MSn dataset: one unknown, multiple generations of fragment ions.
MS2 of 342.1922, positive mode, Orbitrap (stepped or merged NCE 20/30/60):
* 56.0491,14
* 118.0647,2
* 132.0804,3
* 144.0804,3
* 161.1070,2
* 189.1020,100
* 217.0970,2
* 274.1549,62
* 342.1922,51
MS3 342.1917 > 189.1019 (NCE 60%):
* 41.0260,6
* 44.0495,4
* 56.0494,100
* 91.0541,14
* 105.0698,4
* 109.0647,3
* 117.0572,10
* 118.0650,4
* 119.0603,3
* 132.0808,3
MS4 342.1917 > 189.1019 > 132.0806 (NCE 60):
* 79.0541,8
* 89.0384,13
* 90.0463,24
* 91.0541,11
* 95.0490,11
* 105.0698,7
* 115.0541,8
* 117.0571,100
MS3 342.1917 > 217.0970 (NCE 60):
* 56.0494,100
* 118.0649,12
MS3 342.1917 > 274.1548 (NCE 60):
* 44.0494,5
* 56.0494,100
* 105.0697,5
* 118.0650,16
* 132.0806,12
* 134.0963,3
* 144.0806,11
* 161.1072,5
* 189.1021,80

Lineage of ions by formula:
C18H24N5O2+ -(C7H11N3O)-> C11H13N2O+ -(C2H3NO)-> C9H10N+
C18H24N5O2+ -(C6H11N3)-> C12H13N2O2+
C18H24N5O2+ -(C3H4N2)-> C15H20N3O2+
Q: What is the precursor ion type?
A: [M+H]+
Q: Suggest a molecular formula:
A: C18H23N5O2
Q: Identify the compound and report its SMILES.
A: Cc1ccc(N2CCN(CC(=O)NCCCn3ccnc3)C2=O)cc1
